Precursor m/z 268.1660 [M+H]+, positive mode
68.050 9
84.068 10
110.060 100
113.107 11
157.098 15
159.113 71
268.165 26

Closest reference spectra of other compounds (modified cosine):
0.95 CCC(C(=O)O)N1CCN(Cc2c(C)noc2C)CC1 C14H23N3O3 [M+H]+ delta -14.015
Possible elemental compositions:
C13H21N3O3 (+1.6 ppm), C11H23F2N3S (+2.4 ppm), C11H26NO4P (-4.6 ppm), C8H22ClN7O (+4.8 ppm), C12H26ClNO3 (-5.2 ppm); 10 CHNOPSFCl formulas within 10 ppm
Formula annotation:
C13H21N3O3
What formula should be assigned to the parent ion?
C13H22N3O3+
Give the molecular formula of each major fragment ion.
159.113 C7H15N2O2+, 157.098 C7H13N2O2+, 113.107 C6H13N2+, 110.060 C6H8NO+, 84.068 C4H8N2+, 68.050 C4H6N+
Propose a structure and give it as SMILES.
Cc1onc(C)c1CN1CCN(C(C)C(=O)O)CC1
Which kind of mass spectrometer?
Bruker timsTOF Pro 2
Collision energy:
20 eV
Collision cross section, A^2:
163.1
